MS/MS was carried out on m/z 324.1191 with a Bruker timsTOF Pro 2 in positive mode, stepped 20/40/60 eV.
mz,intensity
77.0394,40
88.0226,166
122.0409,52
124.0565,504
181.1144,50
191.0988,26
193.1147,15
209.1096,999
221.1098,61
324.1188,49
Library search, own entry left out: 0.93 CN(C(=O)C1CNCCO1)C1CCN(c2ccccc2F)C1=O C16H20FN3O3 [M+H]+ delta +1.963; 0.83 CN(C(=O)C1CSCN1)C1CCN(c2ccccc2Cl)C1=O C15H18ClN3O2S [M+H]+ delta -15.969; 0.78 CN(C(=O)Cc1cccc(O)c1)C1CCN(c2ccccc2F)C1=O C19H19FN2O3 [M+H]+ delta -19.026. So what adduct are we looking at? [M+H]+. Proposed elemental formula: C15H18FN3O2S. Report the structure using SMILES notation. CN(C(=O)C1CSCN1)C1CCN(c2ccccc2F)C1=O.
